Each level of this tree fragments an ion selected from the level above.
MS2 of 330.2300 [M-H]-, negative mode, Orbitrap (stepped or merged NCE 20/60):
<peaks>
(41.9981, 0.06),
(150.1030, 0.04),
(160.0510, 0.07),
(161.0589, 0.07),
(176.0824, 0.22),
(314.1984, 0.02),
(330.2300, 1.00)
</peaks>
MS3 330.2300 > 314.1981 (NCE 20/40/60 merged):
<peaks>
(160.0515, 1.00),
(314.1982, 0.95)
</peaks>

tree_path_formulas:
C18H28N5O- -(CH4)-> C17H24N5O-
Best-fit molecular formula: C18H29N5O. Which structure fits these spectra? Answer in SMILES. CC(C)(C)c1ncc(NC(=O)N2CCCC(N3CCCC3)C2)cn1.
